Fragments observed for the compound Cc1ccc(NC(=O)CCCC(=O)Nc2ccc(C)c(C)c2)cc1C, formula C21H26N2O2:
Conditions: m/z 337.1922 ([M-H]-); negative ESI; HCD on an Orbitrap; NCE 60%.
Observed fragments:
mz_values: [41.0028, 69.0339, 120.0812, 174.0915]
intensity_values: [182, 229, 999, 286]
ion: ["C2HO-", "C4H5O-", null, null]
